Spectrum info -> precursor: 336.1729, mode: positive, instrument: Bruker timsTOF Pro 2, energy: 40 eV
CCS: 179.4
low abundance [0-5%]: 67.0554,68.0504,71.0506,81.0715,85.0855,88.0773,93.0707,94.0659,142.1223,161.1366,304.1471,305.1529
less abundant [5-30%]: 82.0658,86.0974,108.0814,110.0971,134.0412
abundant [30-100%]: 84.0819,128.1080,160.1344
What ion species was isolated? [M+H]+. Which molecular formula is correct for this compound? C17H22FN3O3. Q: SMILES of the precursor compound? COCC1CN(C(=O)NCc2ccc(C#N)c(F)c2)CC(C)(C)O1.
